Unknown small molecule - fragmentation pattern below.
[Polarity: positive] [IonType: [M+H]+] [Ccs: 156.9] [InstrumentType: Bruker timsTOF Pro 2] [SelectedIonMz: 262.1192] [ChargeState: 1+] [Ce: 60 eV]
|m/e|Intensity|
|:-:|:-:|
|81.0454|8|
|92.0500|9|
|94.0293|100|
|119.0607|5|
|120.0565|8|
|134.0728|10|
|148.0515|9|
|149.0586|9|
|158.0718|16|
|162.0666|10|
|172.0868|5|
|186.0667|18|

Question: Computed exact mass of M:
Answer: 261.1113
Question: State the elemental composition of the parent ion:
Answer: C13H16N3O3+
Question: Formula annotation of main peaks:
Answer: 186.0667 C10H8N3O+, 162.0666 C8H8N3O+, 158.0718 C9H8N3+, 148.0515 C7H6N3O+, 134.0728 C7H8N3+
Question: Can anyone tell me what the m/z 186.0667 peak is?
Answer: C10H8N3O+
Question: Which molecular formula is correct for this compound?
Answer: C13H15N3O3
Question: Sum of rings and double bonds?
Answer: 8
Question: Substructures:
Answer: ester; methoxy; furan
Question: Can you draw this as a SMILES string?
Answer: COC(=O)C1CCc2nnc(-c3ccoc3)n2CC1
